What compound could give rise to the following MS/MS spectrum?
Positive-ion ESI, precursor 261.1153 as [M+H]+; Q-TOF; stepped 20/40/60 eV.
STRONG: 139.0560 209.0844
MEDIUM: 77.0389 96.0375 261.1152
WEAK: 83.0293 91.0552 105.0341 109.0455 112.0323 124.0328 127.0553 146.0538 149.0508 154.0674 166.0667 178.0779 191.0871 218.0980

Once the [M+H]+ adduct is accounted for, M = 261.1153 - 1.0073 = 260.1080 Da.
Accurate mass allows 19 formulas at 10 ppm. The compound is C13H13FN4O (+2.6 ppm, 9 rings plus double bonds).
Annotated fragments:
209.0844 C9H10FN4O+, loss of C4H4
139.0560 C8H8FO+, loss of C5H6N4
96.0375 C6H5F+, loss of C7H9N4O
77.0389 C6H5+, loss of C7H9FN4O; phenyl
Match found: C13H13FN4O / CC#CCn1nnnc1Cc1ccc(OC)c(F)c1
